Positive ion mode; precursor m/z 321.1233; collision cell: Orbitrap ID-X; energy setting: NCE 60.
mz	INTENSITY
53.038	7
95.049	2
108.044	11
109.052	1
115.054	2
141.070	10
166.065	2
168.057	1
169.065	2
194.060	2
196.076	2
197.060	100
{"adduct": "[M+H]+", "formula": "C19H16N2O3", "smiles": "Cc1ccc(C=NNC(=O)c2ccccc2Oc2ccccc2)o1"}
